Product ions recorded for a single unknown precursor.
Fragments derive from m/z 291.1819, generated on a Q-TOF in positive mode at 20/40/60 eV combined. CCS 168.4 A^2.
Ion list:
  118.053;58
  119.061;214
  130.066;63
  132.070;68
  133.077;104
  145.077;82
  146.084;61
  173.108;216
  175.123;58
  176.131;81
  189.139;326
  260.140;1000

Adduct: [M+H]+
Formula: C15H22N4O2
Name: 3-methyl-1-(2-{[2-(piperidin-1-yl)phenyl]amino}acetyl)urea
Smiles: CNC(=O)NC(=O)CNc1ccccc1N1CCCCC1
